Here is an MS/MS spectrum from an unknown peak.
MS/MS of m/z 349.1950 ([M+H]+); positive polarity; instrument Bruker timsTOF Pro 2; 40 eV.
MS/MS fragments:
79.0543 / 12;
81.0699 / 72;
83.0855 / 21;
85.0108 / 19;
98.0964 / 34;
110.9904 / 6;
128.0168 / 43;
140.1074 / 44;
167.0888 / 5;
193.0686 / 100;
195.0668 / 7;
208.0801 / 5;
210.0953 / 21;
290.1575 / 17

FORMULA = C19H28N2O2S
SMILES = CC(=O)NC1CCC(NC(=O)c2csc(C3CCCCC3)c2)CC1
